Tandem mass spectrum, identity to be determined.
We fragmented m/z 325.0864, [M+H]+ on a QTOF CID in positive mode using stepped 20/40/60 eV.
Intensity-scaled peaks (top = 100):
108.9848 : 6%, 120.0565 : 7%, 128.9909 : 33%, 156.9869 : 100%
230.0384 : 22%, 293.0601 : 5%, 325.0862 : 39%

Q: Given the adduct [M+H]+, what is the neutral mass? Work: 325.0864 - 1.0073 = 324.0791 Da.
Taking C14H14ClFN4O2 from the 87 candidates at 10 ppm (+0.6 ppm error, RDBE 9).
Annotated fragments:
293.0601 C13H11ClFN4O+, loss of methanol (CH4O)
230.0384 C10H10ClFNO2+, loss of C4H5N3
156.9869 C7H3ClFO+, loss of C7H12N4O
128.9909 C6H3ClF+, loss of C8H12N4O2
Bond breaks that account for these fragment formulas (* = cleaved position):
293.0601 *C1CC(c2ncn[nH]2)N(C(=O)c2cccc(F)c2Cl)C1
230.0384 *C(CN(*)C(=O)c1cccc(F)c1Cl)OC
156.9869 *C(=O)c1cccc(F)c1Cl
128.9909 *c1cccc(F)c1Cl
We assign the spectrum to 5-[(2S,4R)-1-(2-chloro-3-fluorobenzoyl)-4-methoxypyrrolidin-2-yl]-1H-1,2,4-triazole, formula C14H14ClFN4O2, SMILES COC1CC(c2ncn[nH]2)N(C(=O)c2cccc(F)c2Cl)C1.
